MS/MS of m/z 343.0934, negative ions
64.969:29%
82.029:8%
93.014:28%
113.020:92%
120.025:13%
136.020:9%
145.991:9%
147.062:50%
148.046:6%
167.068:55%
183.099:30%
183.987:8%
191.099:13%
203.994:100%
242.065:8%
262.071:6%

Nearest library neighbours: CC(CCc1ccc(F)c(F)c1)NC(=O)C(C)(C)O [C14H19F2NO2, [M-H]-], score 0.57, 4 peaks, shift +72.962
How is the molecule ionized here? [M-H]-
Neutral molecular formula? C15H18F2N2O3S
PRECURSOR_FORMULA: C15H17F2N2O3S-
Which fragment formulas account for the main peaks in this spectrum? 203.994 C7H4F2NO2S-, 183.099 C11H13F2-, 167.068 C10H9F2-, 147.062 C10H8F-, 120.025 C7H3FN-, 113.020 C6H3F2-, 93.014 C6H2F-, 64.969 HO2S-
Annotation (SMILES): CC(C)(C)C(NS(=O)(=O)Cc1ccon1)c1ccc(F)cc1F
MS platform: Bruker timsTOF Pro 2
Which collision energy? 40 eV
Collision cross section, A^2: 182.0
